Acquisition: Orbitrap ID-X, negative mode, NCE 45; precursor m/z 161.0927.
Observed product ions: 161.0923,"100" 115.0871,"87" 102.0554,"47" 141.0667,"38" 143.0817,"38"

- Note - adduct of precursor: [M-H]-
- MolecularFormula: C6H14N2O3
- formula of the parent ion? C6H13N2O3-
- Which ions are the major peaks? 143.0817 C6H11N2O2-, 115.0871 C5H11N2O-, 102.0554 C4H8NO2-
- Structural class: Organic acids and derivatives / Carboxylic acids and derivatives
- Output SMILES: O=C(O)C(N)CCC(O)CN
- State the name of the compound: 5-hydroxylysine
